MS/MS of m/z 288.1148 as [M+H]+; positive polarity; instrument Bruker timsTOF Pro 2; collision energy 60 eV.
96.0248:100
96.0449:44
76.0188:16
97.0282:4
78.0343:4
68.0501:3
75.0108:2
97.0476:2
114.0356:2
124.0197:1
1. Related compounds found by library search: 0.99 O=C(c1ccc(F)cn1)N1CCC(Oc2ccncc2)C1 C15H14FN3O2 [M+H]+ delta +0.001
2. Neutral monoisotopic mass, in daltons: 287.1070
3. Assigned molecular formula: C15H14FN3O2
4. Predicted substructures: amide; pyridine; pyrrolidine; aryl fluoride
5. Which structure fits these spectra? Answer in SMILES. O=C(c1ccc(F)cn1)N1CCC(Oc2cccnc2)C1
